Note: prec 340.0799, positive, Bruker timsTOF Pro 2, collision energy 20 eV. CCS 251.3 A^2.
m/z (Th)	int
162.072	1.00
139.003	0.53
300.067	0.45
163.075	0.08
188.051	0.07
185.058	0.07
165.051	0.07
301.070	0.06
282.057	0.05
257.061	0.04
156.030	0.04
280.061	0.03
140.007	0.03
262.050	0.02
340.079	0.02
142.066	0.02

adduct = [M+H]+
candidate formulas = C16H12F3NO4 (+2.3 ppm), C14H14F5NOS (+2.9 ppm), C16H18ClNO3S (+8.9 ppm); 92 CHNOPSFCl formulas within 10 ppm
formula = C16H12F3NO4
fragments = 300.067 C16H11FNO4+; 188.051 C11H7FNO+; 185.058 C10H8F3+; 162.072 C10H9FN+; 139.003 C6H3O4+
smiles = O=C(O)c1coc(C(=O)NC2CC2c2ccccc2C(F)(F)F)c1
